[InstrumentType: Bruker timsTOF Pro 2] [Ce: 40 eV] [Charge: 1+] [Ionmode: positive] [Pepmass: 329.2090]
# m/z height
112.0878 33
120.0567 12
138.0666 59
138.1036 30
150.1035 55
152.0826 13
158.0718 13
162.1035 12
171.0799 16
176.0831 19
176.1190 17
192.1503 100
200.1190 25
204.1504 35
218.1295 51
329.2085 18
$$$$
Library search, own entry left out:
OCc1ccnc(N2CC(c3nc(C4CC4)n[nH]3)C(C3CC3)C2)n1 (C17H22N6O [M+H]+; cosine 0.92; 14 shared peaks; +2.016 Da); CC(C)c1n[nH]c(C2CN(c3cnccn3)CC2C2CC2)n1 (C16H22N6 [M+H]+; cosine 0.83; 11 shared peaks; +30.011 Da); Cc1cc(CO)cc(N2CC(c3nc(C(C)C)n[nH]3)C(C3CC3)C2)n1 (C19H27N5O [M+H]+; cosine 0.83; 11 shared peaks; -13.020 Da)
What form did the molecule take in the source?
[M+H]+
Composition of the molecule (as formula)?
C17H24N6O
Write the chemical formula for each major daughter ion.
192.1503 C11H18N3+, 150.1035 C8H12N3+, 138.0666 C6H8N3O+
List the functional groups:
alcohol, pyrrolidine, pyrimidine
Tentative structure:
CC(C)c1n[nH]c(C2CN(c3nccc(CO)n3)CC2C2CC2)n1
